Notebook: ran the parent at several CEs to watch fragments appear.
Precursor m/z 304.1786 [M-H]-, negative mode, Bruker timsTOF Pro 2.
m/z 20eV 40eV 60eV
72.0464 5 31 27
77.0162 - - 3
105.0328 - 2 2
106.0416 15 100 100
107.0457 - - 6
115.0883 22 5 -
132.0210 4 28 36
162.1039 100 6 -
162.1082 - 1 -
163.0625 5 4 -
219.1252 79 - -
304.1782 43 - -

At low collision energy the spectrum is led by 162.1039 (C9H12N3-); at high energy, 106.0416 (C5H4N3-) takes over.
Which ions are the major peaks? 219.1252 C11H15N4O-; 162.1039 C9H12N3-; 132.0210 C6H2N3O-; 115.0883 C5H11N2O-; 106.0416 C5H4N3-; 72.0464 C3H6NO-
From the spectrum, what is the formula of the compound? C15H23N5O2
Structure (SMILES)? CNC(=O)CCN(C)C(=O)Nc1cc(C#N)cn1C(C)(C)C
